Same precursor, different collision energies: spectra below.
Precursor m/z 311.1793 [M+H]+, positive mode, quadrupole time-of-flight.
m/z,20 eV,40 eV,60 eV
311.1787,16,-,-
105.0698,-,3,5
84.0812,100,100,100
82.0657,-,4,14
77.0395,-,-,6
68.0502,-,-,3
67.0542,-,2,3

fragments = 84.0812 C5H10N+, 82.0657 C5H8N+
formula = C16H26N2O2S
smiles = CCCN(C1CCNCC1)S(=O)(=O)c1ccccc1CC
